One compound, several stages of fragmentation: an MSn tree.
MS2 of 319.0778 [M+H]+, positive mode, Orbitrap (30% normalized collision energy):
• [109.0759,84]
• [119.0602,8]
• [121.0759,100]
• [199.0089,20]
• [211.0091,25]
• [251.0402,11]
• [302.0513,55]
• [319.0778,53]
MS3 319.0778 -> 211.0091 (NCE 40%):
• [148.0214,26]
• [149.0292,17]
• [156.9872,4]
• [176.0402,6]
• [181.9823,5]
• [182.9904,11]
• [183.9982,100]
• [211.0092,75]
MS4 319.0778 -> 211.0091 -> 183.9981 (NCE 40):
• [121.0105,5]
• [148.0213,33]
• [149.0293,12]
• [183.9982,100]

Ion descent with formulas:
C15H16ClN4S+ -(C6H8N2)-> C9H8ClN2S+ -(CHN)-> C8H7ClNS+
{"formula": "C15H15ClN4S", "smiles": "Cc1ccc(Cl)c2sc(N3CC(Cn4ccnc4)C3)nc12", "name": "7-chloro-2-{3-[(1H-imidazol-1-yl)methyl]azetidin-1-yl}-4-methyl-1,3-benzothiazole"}
